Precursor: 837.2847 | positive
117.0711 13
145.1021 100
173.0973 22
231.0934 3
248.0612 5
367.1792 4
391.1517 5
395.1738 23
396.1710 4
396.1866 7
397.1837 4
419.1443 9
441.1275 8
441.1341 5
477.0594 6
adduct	[2M+H]+
formula	C21H26N2O3S2
fragments	173.0973 C12H13O+, 145.1021 C11H13+, 117.0711 C9H9+
name	N-{1-[1-(3,5-dimethylphenyl)cyclopropanecarbonyl]piperidin-4-yl}thiophene-2-sulfonamide
smiles	Cc1cc(C)cc(C2(C(=O)N3CCC(NS(=O)(=O)c4cccs4)CC3)CC2)c1
instrument	Bruker timsTOF Pro 2
collision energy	60 eV
ccs	274.0
